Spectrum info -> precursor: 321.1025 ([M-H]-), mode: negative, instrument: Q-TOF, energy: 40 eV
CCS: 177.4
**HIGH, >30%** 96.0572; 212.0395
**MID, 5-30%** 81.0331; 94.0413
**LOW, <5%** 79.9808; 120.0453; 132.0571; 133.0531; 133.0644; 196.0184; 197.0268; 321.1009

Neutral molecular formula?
C14H18N4O3S
Which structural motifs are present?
sulfonamide; benzene ring
Canonical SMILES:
CC1Cc2cc(S(=O)(=O)NCCc3ncnn3C)ccc2O1
Can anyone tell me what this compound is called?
2-methyl-N-[2-(1-methyl-1H-1,2,4-triazol-5-yl)ethyl]-2,3-dihydro-1-benzofuran-5-sulfonamide
